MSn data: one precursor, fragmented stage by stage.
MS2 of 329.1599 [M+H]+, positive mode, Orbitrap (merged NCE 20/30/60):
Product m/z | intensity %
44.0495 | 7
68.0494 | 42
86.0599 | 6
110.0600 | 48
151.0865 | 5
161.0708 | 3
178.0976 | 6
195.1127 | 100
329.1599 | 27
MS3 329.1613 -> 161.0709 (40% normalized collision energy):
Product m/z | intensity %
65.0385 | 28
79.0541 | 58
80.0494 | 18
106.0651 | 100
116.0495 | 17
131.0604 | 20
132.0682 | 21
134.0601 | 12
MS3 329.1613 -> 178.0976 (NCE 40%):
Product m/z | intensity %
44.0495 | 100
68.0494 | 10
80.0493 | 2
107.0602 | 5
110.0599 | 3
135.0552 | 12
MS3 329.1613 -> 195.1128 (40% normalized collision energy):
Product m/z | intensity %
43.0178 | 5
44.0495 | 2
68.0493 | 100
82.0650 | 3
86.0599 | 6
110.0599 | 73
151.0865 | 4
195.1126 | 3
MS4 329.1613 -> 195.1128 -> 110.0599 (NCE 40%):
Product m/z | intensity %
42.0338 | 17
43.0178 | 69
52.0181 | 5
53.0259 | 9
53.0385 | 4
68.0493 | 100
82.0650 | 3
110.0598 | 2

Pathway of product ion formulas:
C17H21N4O3+ -(C8H12N2O2)-> C9H9N2O+
C17H21N4O3+ -(C8H9NO2)-> C9H12N3O+
C17H21N4O3+ -(C7H6N2O)-> C10H15N2O2+ -(C4H7NO)-> C6H8NO+
Q: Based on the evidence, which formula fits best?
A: C17H20N4O3
Q: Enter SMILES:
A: Cc1noc(C)c1CCC(=O)NCCn1cc(-c2ccco2)cn1
